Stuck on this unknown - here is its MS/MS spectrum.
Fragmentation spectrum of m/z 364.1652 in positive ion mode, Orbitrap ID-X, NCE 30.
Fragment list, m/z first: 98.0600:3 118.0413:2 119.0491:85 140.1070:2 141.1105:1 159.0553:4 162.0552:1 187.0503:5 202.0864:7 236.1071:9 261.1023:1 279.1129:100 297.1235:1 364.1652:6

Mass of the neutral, [M+H]+ basis: 364.1652 - 1.0073 = 363.1579 Da
The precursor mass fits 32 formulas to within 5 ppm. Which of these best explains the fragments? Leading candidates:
C21H21N3O3 -1.0 ppm, 99%
C15H22N7O2P +1.8 ppm, 99%
C14H18FN9O2 +3.2 ppm, 99%
Candidate C21H21N3O3 preferred (-1.0 ppm, RDBE 13); candidates such as C15H22N7O2P achieve the same coverage only with more heteroatom kinds.
Annotated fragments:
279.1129 C17H15N2O2+, loss of C4H7NO
236.1071 C16H14NO+, loss of C5H8N2O2
202.0864 C12H12NO2+, loss of C9H10N2O
187.0503 C10H7N2O2+, loss of C11H15NO
159.0553 C9H7N2O+, loss of C12H15NO2
119.0491 C8H7O+, loss of C13H15N3O2
Annotated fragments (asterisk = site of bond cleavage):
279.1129 *Cc1ccc(C(=O)Nc2ccc3c(c2)C(=O)NCC3)cc1
202.0864 *C(=O)c1ccc(CN2CCCC2=O)cc1
187.0503 *C(=O)Nc1ccc2c(c1)C(=O)NCC2
159.0553 *Nc1ccc2c(c1)C(=O)NCC2
Pretty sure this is O=C(Nc1ccc2c(c1)C(=O)NCC2)c1ccc(CN2CCCC2=O)cc1 - formula checks out as C21H21N3O3.
